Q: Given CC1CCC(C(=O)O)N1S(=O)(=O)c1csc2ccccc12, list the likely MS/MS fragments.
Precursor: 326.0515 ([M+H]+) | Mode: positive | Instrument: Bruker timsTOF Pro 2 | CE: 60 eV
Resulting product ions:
[
[77.039,2.9] C6H5+
[84.080,3.2] C5H10N+
[89.038,100.0]
[121.011,67.8]
[133.011,62.8] C8H5S+
[149.006,46.5]
]
